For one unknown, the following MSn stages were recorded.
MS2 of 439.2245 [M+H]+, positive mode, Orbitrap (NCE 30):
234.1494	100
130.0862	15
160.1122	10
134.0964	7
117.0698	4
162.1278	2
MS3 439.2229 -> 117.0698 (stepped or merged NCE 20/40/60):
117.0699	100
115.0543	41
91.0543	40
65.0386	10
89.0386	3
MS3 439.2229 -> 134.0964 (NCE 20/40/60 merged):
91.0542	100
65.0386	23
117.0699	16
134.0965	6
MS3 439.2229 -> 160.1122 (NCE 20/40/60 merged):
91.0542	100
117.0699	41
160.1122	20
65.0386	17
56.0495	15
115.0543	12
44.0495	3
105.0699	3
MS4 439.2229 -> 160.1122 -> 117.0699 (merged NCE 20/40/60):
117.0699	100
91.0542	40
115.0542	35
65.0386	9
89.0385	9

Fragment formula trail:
C25H31N2O5+ -(C16H22N2O5)-> C9H9+
C25H31N2O5+ -(C16H19NO5)-> C9H12N+
C25H31N2O5+ -(C14H17NO5)-> C11H14N+ -(C2H5N)-> C9H9+
formula: C25H30N2O5
smiles: C(C)(NC(CCc1ccccc1)C(=O)OCC)C(=O)N1Cc2ccccc2CC1C(=O)O
name: quinapril
